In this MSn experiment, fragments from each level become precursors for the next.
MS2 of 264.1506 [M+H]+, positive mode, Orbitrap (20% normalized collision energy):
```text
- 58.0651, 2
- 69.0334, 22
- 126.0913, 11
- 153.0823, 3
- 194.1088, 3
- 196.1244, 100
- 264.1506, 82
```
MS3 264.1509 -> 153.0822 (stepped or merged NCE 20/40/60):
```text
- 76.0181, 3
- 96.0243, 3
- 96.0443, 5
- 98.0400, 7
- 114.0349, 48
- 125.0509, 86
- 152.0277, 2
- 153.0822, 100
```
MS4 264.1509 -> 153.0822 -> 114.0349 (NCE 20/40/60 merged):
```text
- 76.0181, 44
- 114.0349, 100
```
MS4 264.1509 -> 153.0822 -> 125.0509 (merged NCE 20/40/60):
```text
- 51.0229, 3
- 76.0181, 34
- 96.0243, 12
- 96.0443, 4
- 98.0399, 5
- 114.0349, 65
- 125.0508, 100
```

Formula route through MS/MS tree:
C14H19FN3O+ -(C6H9NO)-> C8H10FN2+ -(C2H4)-> C6H6FN2+
1. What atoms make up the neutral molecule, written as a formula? C14H18FN3O
2. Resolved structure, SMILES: O=C(C1CC1)N1CCCN(c2cccc(F)n2)CC1
